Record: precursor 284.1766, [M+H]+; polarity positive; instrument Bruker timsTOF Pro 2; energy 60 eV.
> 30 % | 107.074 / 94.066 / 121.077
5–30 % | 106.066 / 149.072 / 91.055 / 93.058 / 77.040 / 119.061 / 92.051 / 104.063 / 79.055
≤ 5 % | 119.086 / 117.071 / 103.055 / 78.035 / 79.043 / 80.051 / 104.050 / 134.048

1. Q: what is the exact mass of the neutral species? 283.1685
2. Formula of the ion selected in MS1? C17H22N3O+
3. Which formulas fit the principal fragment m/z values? 149.072 C8H9N2O+; 121.077 C7H9N2+; 107.074 C7H9N+; 106.066 C7H8N+; 94.066 C6H8N+; 93.058 C6H7N+; 91.055 C7H7+; 77.040 C6H5+
4. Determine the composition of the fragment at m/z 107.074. C7H9N+
5. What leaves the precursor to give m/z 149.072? C9H13N
6. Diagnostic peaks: 91.055 = benzyl/tropylium; 77.040 = phenyl
7. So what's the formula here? C17H21N3O
8. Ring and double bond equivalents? 9
9. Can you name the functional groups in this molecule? urea, benzene ring, pyridine
10. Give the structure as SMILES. CCc1ccc(CNC(=O)NCc2ccncc2C)cc1
